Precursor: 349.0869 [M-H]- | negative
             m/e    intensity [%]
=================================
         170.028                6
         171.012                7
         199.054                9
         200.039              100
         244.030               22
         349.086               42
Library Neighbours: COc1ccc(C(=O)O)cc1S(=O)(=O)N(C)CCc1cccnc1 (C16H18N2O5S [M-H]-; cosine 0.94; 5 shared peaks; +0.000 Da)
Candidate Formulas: C10H24Cl2N4O3S (-1.3 ppm), C16H18N2O5S (+1.5 ppm), C17H14N6OS (-2.3 ppm), C11H18F4N2O4S (+5.2 ppm), C22H11FN4 (-7.4 ppm); 114 CHNOPSFCl formulas within 10 ppm
Formula: C16H18N2O5S
Precursor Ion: C16H17N2O5S-
Fragments: 244.030 C9H10NO5S-, 200.039 C8H10NO3S-, 199.054 C8H11N2O2S-
Smiles: COc1ccc(C(=O)O)cc1S(=O)(=O)N(C)CCc1ccccn1
Instrument: Bruker timsTOF Pro 2
Collision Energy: 20 eV
Ccs: 178.5
